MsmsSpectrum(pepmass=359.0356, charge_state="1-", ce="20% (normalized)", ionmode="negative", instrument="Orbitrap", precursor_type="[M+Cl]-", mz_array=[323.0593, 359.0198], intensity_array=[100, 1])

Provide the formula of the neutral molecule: C18H13ClN2O2. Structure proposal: O=C(Nc1ccc(Oc2ccccc2)cc1)c1ccnc(Cl)c1.
